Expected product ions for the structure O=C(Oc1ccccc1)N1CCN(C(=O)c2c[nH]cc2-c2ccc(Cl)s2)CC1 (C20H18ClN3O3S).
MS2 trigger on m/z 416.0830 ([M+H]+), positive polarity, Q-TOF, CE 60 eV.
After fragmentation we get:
mz:113.071 int:31 [C5H9N2O+]
mz:138.011 int:170
mz:146.006 int:252 [C8H4NS+]
mz:147.014 int:513 [C8H5NS+]
mz:150.011 int:27
mz:154.972 int:126
mz:166.006 int:100
mz:174.002 int:356 [C9H4NOS+]
mz:175.009 int:999
mz:181.983 int:290 [C8H5ClNS+]
mz:209.978 int:686 [C9H5ClNOS+]
